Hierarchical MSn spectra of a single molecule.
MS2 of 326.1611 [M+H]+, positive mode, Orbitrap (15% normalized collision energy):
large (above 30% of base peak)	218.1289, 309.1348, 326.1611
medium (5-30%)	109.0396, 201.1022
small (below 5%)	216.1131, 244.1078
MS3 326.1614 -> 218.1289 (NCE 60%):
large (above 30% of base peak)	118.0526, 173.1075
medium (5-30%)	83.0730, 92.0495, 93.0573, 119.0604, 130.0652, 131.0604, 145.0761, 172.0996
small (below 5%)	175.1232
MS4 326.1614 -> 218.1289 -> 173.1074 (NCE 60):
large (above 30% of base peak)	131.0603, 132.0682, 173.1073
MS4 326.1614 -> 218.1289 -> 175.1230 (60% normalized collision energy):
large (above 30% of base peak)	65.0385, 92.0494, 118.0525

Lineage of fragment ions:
C17H20N5O2+ -(C5H4N2O)-> C12H16N3O+ -(CH3NO)-> C11H13N2+
C17H20N5O2+ -(C5H4N2O)-> C12H16N3O+ -(CHNO)-> C11H15N2+
Formula: C17H19N5O2
Smiles: NC(=O)c1ccc(N2CCCCC2)c(NC(=O)c2ccnnc2)c1
